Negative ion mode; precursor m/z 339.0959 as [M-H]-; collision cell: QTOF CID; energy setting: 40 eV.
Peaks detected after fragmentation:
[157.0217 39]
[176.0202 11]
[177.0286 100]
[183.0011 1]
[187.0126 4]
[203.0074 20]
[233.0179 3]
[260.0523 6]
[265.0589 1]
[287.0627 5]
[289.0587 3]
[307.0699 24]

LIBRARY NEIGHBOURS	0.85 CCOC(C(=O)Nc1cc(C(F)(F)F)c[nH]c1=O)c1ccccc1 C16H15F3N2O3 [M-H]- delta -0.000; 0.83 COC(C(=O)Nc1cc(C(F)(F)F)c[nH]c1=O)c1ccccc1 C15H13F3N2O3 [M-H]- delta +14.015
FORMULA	C16H15F3N2O3
GROUPS	amide, methoxy, benzene ring, pyridine, trifluoromethyl
SMILES	O=c1[nH]cc(C(F)(F)F)cc1NC(=O)C(Cc1ccccc1)OC
